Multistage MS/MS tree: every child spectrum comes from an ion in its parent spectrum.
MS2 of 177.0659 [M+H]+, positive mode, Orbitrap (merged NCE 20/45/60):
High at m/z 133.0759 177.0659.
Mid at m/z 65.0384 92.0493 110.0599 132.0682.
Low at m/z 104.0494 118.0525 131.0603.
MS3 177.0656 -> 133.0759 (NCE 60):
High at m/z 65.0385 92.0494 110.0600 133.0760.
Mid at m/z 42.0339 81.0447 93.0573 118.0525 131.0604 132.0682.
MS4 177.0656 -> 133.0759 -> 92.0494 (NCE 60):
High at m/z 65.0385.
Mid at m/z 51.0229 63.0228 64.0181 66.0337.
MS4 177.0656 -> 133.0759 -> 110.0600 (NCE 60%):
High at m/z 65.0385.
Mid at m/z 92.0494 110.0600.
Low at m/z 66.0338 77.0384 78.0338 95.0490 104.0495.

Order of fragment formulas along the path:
C9H9N2O2+ -(CO2)-> C8H9N2+ -(C2H3N)-> C6H6N+
1. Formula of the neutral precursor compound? C9H8N2O2
2. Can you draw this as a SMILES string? Cc1cccc2ncc(C(=O)O)n12
